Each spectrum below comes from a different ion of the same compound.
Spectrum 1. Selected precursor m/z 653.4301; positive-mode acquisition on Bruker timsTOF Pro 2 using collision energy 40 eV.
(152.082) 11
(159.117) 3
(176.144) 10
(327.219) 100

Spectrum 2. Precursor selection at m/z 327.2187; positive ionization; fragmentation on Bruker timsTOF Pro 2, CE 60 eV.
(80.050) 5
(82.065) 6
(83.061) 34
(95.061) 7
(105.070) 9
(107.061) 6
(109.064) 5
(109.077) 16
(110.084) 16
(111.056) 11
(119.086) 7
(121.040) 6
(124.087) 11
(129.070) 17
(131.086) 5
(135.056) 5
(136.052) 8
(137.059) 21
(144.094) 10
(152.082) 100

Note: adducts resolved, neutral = 326.2114 from 653.4301 as [2M+H]+, 326.2114 from 327.2187 as [M+H]+.
FORMULA	C19H26N4O
FRAGMENTS	from the [M+H]+ precursor, 152.082 C7H10N3O+; 137.059 C6H7N3O+; 129.070 C10H9+; 109.077 C6H9N2+; 83.061 C4H7N2+
SMILES	Cc1ccc(C)c(C2CCCN2C(=O)Nc2c(C)nn(C)c2C)c1
